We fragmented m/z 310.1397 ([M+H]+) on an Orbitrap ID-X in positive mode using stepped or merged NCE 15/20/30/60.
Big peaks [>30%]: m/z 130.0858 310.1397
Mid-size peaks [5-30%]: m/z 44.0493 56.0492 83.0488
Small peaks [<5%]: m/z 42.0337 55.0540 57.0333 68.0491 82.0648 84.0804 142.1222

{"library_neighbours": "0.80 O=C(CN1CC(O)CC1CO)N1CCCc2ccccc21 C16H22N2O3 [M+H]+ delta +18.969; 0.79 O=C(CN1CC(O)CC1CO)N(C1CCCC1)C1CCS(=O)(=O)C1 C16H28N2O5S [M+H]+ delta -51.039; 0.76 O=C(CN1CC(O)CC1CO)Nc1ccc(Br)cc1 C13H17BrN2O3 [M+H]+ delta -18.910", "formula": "C14H19N3O5", "precursor_ion": "C14H20N3O5+", "smiles": "O=C(CCN1CC(O)CC1CO)Nc1ccccc1[N+](=O)[O-]"}
